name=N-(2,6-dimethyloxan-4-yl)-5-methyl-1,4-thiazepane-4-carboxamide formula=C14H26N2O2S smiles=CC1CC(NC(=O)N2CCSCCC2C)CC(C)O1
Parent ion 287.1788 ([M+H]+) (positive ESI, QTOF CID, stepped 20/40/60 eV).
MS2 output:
76.022 32
87.027 38
104.017 61
115.058 115
132.085 999
158.064 41
CCS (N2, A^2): 166.4
